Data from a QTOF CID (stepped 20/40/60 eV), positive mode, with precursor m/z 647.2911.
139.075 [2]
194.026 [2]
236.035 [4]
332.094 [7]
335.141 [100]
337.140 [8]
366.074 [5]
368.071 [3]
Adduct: [2M+Na]+
Formula: C15H24N2O3S
Smiles: O=S(=O)(NCC(O)Cc1ccccc1)N1CCCC(C)C1
Name: 1-{[(3-methylpiperidin-1-yl)sulfonyl]amino}-3-phenylpropan-2-ol
